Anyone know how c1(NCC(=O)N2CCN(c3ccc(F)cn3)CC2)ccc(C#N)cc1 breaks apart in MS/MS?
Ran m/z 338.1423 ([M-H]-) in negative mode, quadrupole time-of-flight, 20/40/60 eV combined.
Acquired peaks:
mass <- c(255.1052, 186.1039, 102.0357, 117.0462, 157.0407, 338.1431, 157.0774, 180.0952, 111.0368, 151.0317, 200.0834, 269.0829)
rel_int <- c(100, 70, 49, 41, 38, 35, 27, 23, 22, 20, 16, 7)
